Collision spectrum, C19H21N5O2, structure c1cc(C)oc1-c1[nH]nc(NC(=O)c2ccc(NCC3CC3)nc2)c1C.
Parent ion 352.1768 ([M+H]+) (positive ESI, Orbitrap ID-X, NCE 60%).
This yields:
over 30%	55.0540 [C4H7+], 95.0602 [C5H7N2+], 121.0393 [C6H5N2O+]
